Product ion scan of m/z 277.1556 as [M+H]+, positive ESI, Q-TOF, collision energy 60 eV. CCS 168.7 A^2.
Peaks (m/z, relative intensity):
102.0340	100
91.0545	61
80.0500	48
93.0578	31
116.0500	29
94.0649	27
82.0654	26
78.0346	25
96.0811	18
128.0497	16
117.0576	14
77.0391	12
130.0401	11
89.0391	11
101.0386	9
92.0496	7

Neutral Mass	276.1474
Candidate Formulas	C12H21FN2O4 (-0.8 ppm), C15H20N2O3 (+3.4 ppm), C10H21ClN6O (+6.5 ppm), C8H17FN8O2 (+9.0 ppm); 15 CHNOPSFCl formulas within 10 ppm
Formula	C15H20N2O3
Fragments	116.0500 C8H6N+, 102.0340 C7H4N+, 94.0649 C6H8N+, 93.0578 C6H7N+, 91.0545 C7H7+, 82.0654 C5H8N+, 80.0500 C5H6N+, 78.0346 C5H4N+
Smiles	COC1CN(CCOc2cccc(C#N)c2)CC1OC
